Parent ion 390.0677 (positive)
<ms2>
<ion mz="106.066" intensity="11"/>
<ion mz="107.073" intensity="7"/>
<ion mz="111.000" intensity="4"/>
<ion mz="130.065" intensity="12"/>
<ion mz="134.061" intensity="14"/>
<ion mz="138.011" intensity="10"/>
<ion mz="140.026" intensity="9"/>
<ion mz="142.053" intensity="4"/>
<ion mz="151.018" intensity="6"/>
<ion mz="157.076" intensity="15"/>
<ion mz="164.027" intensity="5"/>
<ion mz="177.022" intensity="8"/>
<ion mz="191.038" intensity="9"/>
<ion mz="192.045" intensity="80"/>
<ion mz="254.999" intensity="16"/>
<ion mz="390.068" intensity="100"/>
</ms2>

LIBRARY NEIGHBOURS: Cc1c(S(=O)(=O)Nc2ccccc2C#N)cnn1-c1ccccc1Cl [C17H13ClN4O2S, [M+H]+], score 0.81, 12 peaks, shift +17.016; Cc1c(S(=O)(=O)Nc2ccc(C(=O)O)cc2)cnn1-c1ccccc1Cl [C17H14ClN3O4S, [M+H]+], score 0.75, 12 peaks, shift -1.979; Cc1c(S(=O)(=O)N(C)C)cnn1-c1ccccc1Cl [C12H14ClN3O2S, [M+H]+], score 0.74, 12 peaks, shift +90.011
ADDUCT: [M+H]+
FORMULA: C18H16ClN3O3S
GROUPS: aniline nitrogen, sulfonamide, benzene ring, pyrazole, aryl chloride
SMILES: Cc1c(S(=O)(=O)Nc2ccc3c(c2)COC3)cnn1-c1ccccc1Cl
INSTRUMENT: Bruker timsTOF Pro 2
COLLISION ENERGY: stepped 20/40/60 eV
CCS: 188.2
